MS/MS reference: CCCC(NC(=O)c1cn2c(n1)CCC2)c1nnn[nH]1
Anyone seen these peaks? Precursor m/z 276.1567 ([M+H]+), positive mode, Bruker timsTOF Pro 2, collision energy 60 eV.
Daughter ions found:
79.0297=3.0 C4H3N2+|80.0500=16.5 C5H6N+|92.0501=2.2 C6H6N+|107.0244=22.2 C5H3N2O+|107.0608=20.1 C6H7N2+|135.0558=100.0 C7H7N2O+
CCS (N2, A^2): 172.3
